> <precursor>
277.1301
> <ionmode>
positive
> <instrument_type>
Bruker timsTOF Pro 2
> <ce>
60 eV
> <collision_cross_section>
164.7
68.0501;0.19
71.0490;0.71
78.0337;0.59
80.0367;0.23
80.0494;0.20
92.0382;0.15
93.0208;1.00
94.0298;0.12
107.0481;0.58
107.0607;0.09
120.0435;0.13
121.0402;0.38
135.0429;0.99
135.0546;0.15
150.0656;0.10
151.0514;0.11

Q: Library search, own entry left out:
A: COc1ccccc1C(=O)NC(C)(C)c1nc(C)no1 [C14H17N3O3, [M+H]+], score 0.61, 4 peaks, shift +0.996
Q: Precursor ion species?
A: [M+H]+
Q: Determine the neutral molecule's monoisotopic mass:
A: 276.1222
Q: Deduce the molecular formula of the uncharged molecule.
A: C13H16N4O3
Q: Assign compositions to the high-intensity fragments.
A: 121.0402 C6H5N2O+; 80.0494 C5H6N+; 80.0367 C4H4N2+; 78.0337 C5H4N+; 71.0490 C4H7O+
Q: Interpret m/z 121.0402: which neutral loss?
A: C7H12N2O2
Q: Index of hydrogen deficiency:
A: 8
Q: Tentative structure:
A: COc1cnccc1-c1noc(C2OCCC2CN)n1
